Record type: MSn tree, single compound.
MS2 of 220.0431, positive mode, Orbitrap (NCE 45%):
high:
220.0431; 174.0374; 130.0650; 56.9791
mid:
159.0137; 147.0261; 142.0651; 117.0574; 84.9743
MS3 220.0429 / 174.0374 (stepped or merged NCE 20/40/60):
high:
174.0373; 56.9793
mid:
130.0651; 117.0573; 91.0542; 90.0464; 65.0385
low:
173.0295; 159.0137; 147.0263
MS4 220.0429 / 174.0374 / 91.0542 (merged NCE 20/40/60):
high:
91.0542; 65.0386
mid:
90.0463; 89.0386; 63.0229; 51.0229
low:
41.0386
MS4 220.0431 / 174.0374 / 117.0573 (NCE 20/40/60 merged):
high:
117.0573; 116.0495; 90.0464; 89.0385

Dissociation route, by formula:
C11H10NO2S+, minus CH2O2 gives C10H8NS+, minus C3HNS gives C7H7+
adduct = [M+H]+
formula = C11H9NO2S
smiles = c1(-c2ccc(C)cc2)nc(C(=O)O)cs1
